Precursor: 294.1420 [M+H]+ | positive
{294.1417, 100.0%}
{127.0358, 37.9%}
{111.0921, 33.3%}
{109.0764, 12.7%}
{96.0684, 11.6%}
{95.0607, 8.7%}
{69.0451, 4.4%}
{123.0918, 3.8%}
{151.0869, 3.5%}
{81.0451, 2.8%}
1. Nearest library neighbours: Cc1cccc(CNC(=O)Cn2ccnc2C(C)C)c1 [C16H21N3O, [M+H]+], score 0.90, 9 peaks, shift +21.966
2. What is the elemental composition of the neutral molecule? C15H17F2N3O
3. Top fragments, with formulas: 151.0869 C8H11N2O+; 127.0358 C7H5F2+; 123.0918 C7H11N2+; 111.0921 C6H11N2+; 109.0764 C6H9N2+; 96.0684 C5H8N2+; 95.0607 C5H7N2+; 69.0451 C3H5N2+
4. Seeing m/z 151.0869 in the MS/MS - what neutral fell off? C7H7F2N
5. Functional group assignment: amide, benzene ring, imidazole, aryl fluoride
6. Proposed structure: CC(C)c1nccn1CC(=O)NCc1cc(F)cc(F)c1
7. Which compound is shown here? N-[(3,5-difluorophenyl)methyl]-2-[2-(propan-2-yl)-1H-imidazol-1-yl]acetamide
8. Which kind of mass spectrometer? Bruker timsTOF Pro 2
9. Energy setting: stepped 20/40/60 eV
10. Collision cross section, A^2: 169.9
